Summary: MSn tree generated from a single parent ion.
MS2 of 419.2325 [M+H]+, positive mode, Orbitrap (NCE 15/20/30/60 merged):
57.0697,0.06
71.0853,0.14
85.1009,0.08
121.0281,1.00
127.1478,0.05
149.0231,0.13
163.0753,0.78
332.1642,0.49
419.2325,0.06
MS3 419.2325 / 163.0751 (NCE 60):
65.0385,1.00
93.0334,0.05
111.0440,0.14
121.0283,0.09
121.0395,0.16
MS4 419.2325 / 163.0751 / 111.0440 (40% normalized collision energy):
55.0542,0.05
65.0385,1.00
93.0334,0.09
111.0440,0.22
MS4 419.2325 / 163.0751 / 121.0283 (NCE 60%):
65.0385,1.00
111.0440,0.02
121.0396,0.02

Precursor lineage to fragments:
C26H31N2O3+, minus C16H20N2O gives C10H11O2+, minus C4H4 gives C6H7O2+
C26H31N2O3+, minus C16H20N2O gives C10H11O2+, minus C3H6 gives C7H5O2+
Give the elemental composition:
C26H30N2O3
Inferred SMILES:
CC(C)Oc1ccc(C(=O)NCC(c2cccc3ccccc23)N2CCOCC2)cc1
